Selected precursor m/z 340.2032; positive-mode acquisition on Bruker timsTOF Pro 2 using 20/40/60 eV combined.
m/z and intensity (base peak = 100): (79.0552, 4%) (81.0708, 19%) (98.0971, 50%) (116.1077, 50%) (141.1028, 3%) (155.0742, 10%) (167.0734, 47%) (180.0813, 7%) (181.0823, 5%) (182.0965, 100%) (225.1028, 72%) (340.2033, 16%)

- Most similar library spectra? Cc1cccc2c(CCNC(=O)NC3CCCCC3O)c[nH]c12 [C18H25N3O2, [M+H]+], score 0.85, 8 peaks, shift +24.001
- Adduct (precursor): [M+H]+
- Neutral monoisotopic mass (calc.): 339.1947
- From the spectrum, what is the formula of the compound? C20H25N3O2
- Peak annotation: 225.1028 C14H13N2O+, 182.0965 C13H12N+, 98.0971 C6H12N+
- Which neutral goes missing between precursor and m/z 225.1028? C6H13NO
- How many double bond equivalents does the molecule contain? 10
- Which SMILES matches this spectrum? CC(NC(=O)NC1CCCCC1O)c1ccc(-c2cccnc2)cc1
